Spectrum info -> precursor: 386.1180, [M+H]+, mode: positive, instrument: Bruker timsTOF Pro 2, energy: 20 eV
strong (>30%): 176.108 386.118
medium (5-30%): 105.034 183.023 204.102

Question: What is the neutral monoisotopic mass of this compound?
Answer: 385.1096
Question: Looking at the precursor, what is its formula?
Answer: C19H20N3O4S+
Question: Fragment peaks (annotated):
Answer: 204.102 C12H14NO2+, 176.108 C11H14NO+, 105.034 C7H5O+
Question: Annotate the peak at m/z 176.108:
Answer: C11H14NO+
Question: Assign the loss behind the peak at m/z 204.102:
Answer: C7H6N2O2S
Question: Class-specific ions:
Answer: 105.034 = benzoyl
Question: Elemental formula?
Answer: C19H19N3O4S
Question: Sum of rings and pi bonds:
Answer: 12
Question: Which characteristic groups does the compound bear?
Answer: ester; amide; benzene ring; thiazole; pyrimidine
Question: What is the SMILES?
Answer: CC(C)C(NC(=O)c1ccccc1)C(=O)OCc1cc(=O)n2ccsc2n1
